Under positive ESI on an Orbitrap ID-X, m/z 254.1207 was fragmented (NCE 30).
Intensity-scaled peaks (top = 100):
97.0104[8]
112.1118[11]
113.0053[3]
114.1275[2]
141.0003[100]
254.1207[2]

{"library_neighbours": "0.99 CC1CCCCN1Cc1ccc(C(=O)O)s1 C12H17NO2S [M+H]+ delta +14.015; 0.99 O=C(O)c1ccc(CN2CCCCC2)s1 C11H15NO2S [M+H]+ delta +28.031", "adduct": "[M+H]+", "neutral_mass": "253.1136", "candidate_formulas": "C13H19NO2S (-0.9 ppm), C11H13F2N5 (-1.9 ppm), C8H20ClN5S (+2.5 ppm), C10H17F2NO4 (+3.4 ppm); 5 CHNOPSFCl formulas within 5 ppm", "formula": "C13H19NO2S", "precursor_ion": "C13H20NO2S+", "fragments": "141.0003 C6H5O2S+; 112.1118 C7H14N+; 97.0104 C5H5S+", "smiles": "CC1CCCC(C)N1Cc1ccc(C(=O)O)s1"}
